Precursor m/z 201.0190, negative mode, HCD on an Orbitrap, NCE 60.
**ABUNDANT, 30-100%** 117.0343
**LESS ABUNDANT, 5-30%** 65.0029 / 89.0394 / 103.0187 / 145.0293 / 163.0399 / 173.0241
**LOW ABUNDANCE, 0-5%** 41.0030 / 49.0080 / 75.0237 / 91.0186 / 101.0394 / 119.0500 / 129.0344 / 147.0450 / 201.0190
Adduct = [M-H]-
Formula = C11H6O4
Groups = phenol, benzene ring, furan
Smiles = O=c1ccc2c(O)c3ccoc3cc2o1
Name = Bergaptol
